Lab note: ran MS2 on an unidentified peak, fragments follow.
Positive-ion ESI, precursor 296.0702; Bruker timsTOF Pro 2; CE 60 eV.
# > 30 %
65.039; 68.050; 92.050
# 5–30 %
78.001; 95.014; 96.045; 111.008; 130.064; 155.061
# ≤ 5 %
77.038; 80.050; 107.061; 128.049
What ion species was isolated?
[M+H]+
Neutral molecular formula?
C12H13N3O4S
Suggested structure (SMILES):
CNS(=O)(=O)c1ccc(C(=O)NCc2ccccn2)o1
